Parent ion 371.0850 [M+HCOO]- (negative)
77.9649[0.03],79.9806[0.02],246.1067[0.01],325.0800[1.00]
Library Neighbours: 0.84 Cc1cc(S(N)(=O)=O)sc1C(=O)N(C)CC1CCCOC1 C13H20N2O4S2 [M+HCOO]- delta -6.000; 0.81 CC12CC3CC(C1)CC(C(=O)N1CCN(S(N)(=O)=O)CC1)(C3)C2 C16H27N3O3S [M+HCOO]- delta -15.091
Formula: C13H18N4O2S2
Fragments: 325.0800 C13H17N4O2S2-
Smiles: NS(=O)(=O)NCC1CCCN(c2nc3ccccc3s2)C1
Instrument: Orbitrap ID-X
Collision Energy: 20% (normalized)
